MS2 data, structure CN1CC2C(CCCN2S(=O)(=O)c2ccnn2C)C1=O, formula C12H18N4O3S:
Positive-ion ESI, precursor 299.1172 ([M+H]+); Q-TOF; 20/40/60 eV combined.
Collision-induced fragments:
strong (>30%): 110.060 299.118
medium (5-30%): 82.066 96.082 98.059 137.109 138.092 153.102
